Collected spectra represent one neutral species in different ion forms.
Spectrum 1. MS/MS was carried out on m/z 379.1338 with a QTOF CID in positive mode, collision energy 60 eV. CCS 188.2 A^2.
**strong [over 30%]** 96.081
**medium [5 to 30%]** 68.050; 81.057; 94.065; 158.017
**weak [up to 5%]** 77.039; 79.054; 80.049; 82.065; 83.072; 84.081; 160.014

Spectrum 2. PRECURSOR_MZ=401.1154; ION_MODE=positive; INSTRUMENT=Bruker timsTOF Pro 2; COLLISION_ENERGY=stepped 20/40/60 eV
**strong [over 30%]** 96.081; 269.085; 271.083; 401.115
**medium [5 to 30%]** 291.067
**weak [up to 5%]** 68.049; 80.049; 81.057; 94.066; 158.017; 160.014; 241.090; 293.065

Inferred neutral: 378.1265 from 379.1338 as [M+H]+, 378.1262 from 401.1154 as [M+Na]+
formula: C18H20ClFN4O2
fragments: from the [M+Na]+ precursor, 291.067 C13H14ClFN2NaO+, 269.085 C13H15ClFN2O+, 96.081 C6H10N+
smiles: O=C(CN1CCCCC1c1noc(C2CC2)n1)Nc1cc(Cl)ccc1F
name: N-(5-chloro-2-fluorophenyl)-2-[2-(5-cyclopropyl-1,2,4-oxadiazol-3-yl)piperidin-1-yl]acetamide
